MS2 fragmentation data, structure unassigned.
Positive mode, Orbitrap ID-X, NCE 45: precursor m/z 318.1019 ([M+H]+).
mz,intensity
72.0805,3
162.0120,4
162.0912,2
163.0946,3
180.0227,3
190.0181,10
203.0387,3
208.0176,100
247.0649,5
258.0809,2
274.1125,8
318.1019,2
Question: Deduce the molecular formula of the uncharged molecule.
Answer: C14H15N5O2S
Question: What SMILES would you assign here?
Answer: CC1CN(C(=O)c2csc(-c3ncccn3)n2)CC(=O)N1C
